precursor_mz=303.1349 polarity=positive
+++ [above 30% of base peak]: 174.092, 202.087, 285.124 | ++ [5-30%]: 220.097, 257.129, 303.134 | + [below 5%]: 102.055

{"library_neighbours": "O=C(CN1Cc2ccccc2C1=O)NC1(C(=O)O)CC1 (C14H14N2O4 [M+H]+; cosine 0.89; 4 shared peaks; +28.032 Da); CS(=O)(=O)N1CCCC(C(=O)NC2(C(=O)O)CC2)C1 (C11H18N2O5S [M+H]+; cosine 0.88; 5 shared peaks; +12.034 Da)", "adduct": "[M+H]+", "neutral_mass": "302.1267", "formula": "C16H18N2O4", "fragments": "285.124 C16H17N2O3+, 257.129 C15H17N2O2+, 220.097 C12H14NO3+, 202.087 C12H12NO2+, 174.092 C11H12NO+", "smiles": "O=C(Cc1ccc(N2CCCC2=O)cc1)NC1(C(=O)O)CC1", "instrument": "Bruker timsTOF Pro 2", "collision_energy": "20 eV", "ccs": "165.2"}
